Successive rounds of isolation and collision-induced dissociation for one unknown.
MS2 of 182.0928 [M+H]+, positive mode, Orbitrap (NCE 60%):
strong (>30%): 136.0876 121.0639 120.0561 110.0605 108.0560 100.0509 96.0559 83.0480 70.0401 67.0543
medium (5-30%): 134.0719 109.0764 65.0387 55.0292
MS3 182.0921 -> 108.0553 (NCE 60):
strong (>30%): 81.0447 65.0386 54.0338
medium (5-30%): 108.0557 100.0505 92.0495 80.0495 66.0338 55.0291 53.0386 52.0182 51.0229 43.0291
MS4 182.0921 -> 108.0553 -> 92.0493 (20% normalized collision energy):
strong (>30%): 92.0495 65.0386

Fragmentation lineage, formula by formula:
C8H12N3O2+ -(C3H6O2)-> C5H6N3+
1. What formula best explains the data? C8H11N3O2
2. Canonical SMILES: O=C(O)C1CCc2nncn2CC1
